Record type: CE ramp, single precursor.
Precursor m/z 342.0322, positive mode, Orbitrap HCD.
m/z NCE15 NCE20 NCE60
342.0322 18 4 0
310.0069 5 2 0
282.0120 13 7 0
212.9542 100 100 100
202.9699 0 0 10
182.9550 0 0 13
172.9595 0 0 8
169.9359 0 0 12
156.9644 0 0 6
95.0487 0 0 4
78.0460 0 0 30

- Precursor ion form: [M+H]+
- For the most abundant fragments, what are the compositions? 282.0120 C12H13BrNO2+, 212.9542 C8H6BrO2+, 169.9359 C6H3BrO+, 78.0460 C6H6+
- Suggest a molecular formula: C14H16BrNO4
- SMILES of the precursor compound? c1(OC)ccc(C(=O)N2CCCC2C(=O)OC)cc1Br
